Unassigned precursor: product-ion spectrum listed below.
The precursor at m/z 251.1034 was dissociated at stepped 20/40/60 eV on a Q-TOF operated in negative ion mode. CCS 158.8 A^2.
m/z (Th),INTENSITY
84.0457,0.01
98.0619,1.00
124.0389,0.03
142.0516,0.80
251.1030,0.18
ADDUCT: [M-H]-
FORMULA: C12H16N2O4
SMILES: OC(=O)C1CC1C(=O)N(C)Cc1c(C)noc1C
NAME: 2-{[(3,5-dimethyl-1,2-oxazol-4-yl)methyl](methyl)carbamoyl}cyclopropane-1-carboxylic acid
